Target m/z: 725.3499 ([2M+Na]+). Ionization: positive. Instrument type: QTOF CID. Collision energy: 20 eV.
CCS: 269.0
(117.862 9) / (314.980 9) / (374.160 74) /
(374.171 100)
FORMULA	C18H21N7O
FRAGMENTS	374.171 C18H21N7NaO+
